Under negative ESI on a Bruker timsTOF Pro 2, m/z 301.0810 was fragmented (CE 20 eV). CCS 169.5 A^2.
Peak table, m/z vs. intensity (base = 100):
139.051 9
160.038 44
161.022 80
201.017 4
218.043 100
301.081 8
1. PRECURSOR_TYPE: [M-H]-
2. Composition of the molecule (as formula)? C13H13F3N2O3
3. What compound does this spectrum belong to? 3-cyclopropyl-1-{2-[3-(trifluoromethyl)phenoxy]acetyl}urea
4. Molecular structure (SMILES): O=C(COc1cccc(C(F)(F)F)c1)NC(=O)NC1CC1
